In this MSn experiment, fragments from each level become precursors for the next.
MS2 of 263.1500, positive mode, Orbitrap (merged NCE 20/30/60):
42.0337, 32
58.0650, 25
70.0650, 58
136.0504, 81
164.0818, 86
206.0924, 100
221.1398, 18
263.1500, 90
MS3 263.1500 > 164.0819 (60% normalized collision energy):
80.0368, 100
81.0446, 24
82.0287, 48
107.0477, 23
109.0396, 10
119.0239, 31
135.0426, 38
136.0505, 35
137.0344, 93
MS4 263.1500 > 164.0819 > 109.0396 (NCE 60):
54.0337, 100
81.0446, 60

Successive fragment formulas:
C13H19N4O2+ -(C5H9NO)-> C8H10N3O+ -(C3H5N)-> C5H5N2O+
- Which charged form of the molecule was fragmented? [M+H]+
- Deduce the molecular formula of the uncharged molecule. C13H18N4O2
- Molecular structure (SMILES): N(CC)(C(C)=O)c1ccc(NC(=O)NC2CC2)cn1
